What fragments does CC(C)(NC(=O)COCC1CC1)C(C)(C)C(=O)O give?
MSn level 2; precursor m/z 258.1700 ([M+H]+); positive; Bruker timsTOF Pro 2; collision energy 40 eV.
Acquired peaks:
> (130.0842 5)
> (119.0502 3)
> (116.0716 27) = C5H10NO2+
> (112.1098 7)
> (102.0203 7)
> (101.0959 30) = C6H13O+
> (100.1142 3) = C6H14N+
> (83.0833 35)
> (76.0387 100) = C2H6NO2+
> (67.0521 7)
Collision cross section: 158.8
